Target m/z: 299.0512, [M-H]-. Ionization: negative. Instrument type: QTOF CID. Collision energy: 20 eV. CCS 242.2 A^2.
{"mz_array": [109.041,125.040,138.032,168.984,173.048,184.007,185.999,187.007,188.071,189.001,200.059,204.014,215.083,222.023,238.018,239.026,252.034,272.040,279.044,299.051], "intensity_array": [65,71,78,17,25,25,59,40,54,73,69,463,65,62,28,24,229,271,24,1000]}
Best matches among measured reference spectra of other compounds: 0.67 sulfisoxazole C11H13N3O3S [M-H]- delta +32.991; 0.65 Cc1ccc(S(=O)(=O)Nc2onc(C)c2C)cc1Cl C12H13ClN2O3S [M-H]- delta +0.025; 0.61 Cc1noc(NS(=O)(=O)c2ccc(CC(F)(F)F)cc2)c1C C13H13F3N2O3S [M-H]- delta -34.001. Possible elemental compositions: C12H13FN2O4S (+1.6 ppm), C10H13ClN6OS (+8.2 ppm), C16H5FN6 (+8.3 ppm); 62 CHNOPSFCl formulas within 10 ppm. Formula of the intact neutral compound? C12H13FN2O4S. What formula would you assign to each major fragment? 252.034 C11H10NO4S-; 204.014 C7H7FNO3S-; 125.040 C7H6FO-; 109.041 C5H5N2O-. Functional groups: methoxy, sulfonamide, benzene ring, aryl fluoride. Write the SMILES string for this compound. COc1ccc(S(=O)(=O)Nc2onc(C)c2C)c(F)c1.
